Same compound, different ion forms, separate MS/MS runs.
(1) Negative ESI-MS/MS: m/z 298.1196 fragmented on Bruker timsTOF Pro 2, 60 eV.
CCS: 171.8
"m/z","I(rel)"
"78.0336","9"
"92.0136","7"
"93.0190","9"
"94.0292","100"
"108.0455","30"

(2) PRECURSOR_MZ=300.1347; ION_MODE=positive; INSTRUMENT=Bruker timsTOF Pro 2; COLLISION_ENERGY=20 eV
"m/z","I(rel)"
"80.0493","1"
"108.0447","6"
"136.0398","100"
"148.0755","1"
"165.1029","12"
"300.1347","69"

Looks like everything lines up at 299.1269 from 298.1196 as [M-H]-; 299.1274 from 300.1347 as [M+H]+ neutral.
formula	C16H17N3O3
fragments	from the [M+H]+ precursor, 165.1029 C9H13N2O+; 136.0398 C7H6NO2+; 108.0447 C6H6NO+
smiles	O=C(Cn1ccccc1=O)NC1CCOC1c1cccnc1
